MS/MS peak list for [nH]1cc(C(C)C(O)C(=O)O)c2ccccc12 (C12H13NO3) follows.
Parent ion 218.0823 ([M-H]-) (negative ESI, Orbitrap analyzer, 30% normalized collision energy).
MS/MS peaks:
low	44.9978, 144.0816, 157.0531, 200.0709
mid	72.9928, 75.0084, 142.0660, 156.0816
high	116.0503, 172.0764, 218.0814
